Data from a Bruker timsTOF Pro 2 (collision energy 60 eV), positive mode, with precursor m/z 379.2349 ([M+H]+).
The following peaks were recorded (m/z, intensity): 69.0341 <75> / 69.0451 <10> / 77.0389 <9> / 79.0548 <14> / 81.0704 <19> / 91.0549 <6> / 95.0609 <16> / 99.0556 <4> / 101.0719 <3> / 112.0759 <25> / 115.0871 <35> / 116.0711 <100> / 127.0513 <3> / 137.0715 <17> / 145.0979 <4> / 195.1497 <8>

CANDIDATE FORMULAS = C18H35ClN2O4 (-2.4 ppm), C19H30N4O4 (+2.4 ppm), C19H31ClN6 (-5.9 ppm), C20H31FN4S (+6.0 ppm); 35 CHNOPSFCl formulas within 10 ppm
FORMULA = C19H30N4O4
PRECURSOR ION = C19H31N4O4+
RDBE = 7
SMILES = COCC(=O)N1CCN(C(=O)CC(C)n2cccn2)CCC12CCOCC2
